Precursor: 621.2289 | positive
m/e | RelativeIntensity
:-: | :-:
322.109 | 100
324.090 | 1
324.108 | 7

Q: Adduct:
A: [2M+Na]+
Q: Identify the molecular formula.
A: C14H21NO4S
Q: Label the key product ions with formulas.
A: 322.109 C14H21NNaO4S+
Q: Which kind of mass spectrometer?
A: Bruker timsTOF Pro 2
Q: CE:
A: 20/40/60 eV combined
Q: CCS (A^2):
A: 246.5
